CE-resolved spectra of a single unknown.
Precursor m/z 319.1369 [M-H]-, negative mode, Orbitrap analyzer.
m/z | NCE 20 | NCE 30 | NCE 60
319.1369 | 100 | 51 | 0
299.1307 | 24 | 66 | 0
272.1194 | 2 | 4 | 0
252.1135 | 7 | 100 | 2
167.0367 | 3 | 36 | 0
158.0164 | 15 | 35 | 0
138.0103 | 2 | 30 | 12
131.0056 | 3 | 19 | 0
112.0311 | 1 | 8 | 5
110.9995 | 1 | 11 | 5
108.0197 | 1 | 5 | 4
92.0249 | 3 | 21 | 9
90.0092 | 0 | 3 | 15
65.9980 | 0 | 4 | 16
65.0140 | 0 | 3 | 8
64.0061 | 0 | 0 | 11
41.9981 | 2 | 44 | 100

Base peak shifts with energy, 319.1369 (C16H17F2N4O-) first, then 41.9981 (CNO-) at the top of the ramp.
Question: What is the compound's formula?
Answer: C16H18F2N4O
Question: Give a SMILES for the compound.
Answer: Cc1ccccc1CC1CN(C(=O)Nc2cnn(C(F)F)c2)C1
